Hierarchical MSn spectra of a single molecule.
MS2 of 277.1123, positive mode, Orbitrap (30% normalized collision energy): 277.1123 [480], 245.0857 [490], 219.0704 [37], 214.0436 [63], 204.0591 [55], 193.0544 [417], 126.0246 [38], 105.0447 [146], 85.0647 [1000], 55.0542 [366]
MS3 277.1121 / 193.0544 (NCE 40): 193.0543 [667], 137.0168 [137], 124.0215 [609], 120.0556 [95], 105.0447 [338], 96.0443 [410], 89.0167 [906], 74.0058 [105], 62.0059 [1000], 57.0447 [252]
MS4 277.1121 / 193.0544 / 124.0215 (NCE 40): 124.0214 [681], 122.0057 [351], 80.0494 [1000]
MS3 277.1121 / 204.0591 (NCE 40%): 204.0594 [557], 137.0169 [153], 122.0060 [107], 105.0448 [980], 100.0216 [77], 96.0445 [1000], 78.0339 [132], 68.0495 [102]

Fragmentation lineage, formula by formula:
C13H17N4OS+, minus C5H8O gives C8H9N4S+
C13H17N4OS+, minus C3H7NO gives C10H10N3S+
Q: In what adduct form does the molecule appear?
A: [M+H]+
Q: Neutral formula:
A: C13H16N4OS
Q: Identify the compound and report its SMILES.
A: COC1CC(N(C)c2nnc(-c3ccccn3)s2)C1
